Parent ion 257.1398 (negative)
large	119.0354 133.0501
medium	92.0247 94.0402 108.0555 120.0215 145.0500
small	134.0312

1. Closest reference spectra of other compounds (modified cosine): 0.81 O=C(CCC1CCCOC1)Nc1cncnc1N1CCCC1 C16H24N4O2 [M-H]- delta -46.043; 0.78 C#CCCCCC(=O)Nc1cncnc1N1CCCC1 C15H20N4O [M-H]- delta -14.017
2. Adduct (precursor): [M-H]-
3. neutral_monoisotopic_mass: 258.1481
4. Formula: C14H18N4O
5. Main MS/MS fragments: 145.0500 C7H5N4-, 133.0501 C6H5N4-, 119.0354 C5H3N4-
6. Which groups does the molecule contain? amide, pyrrolidine, pyrimidine
7. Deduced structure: O=C(Nc1cncnc1N1CCCC1)C1CC=CC1
8. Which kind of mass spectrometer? Bruker timsTOF Pro 2
9. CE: 60 eV
10. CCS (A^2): 163.5
